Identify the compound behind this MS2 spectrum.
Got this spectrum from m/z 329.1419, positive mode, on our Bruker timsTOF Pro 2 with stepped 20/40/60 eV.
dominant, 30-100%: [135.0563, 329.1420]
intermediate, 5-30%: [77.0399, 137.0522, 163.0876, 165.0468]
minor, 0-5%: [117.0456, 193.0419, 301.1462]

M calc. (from [M+H]+): 329.1419 - 1.0073 = 328.1346 Da
Of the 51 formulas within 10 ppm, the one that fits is C17H17FN4O2 (+3.3 ppm, RDBE 11).
My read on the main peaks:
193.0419 C9H6FN2O2+, loss of C8H12N2
165.0468 C8H6FN2O+, loss of C9H12N2O
137.0522 C7H6FN2+, loss of C10H12N2O2
Substructure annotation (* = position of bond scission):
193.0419 *C(=O)N1CC(=O)Nc2c(F)cccc21
165.0468 *N1CC(=O)Nc2c(F)cccc21
Identified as CCn1nc(C2CC2)cc1C(=O)N1CC(=O)Nc2c(F)cccc21 (molecular formula C17H17FN4O2).
